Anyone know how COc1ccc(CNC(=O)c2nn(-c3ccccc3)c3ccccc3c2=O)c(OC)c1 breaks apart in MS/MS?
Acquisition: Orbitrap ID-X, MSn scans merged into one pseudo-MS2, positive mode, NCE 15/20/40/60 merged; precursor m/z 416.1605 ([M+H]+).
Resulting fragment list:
| m/z | rel. int. | ion |
|---|---|---|
| 416.1623 | 3 | C24H22N3O4+ |
| 278.0929 | 4 | C16H12N3O2+ |
| 267.0764 | 3 |  |
| 221.0710 | 4 | C14H9N2O+ |
| 192.0680 | 2 | C13H8N2+ |
| 151.0752 | 100 | C9H11O2+ |
| 149.0709 | 2 |  |
| 139.0752 | 10 | C8H11O2+ |
| 121.0646 | 35 | C8H9O+ |
| 106.0412 | 4 | C7H6O+ |
| 105.0446 | 2 |  |
| 95.0490 | 7 | C6H7O+ |
| 91.0541 | 37 | C7H7+ |
| 78.0463 | 31 | C6H6+ |
| 77.0384 | 10 | C6H5+ |
| 65.0385 | 18 |  |
| 51.0229 | 4 |  |
